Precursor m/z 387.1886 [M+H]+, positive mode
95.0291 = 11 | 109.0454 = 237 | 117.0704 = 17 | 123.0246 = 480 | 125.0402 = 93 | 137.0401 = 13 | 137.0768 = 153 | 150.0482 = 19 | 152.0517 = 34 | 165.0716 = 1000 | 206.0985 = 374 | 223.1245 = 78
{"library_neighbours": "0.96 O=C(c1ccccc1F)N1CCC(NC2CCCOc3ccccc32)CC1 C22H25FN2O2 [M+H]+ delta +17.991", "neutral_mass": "386.1806", "formula": "C22H24F2N2O2", "rdbe": "11", "groups": "amide, secondary amine, benzene ring, piperidine, aryl fluoride", "smiles": "Fc1ccccc1C(=O)N1CCC(NC2CCCOc3cc(F)ccc32)CC1", "instrument": "Bruker timsTOF Pro 2", "collision_energy": "40 eV", "ccs": "186.5"}
